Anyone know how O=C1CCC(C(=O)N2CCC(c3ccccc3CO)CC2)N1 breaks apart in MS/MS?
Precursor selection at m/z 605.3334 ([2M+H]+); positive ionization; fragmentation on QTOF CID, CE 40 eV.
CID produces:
ProductMz = 84.0451; 174.1281; 285.1595; 303.1702
Relative intensity = 27; 100; 6; 6
Collision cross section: 241.7
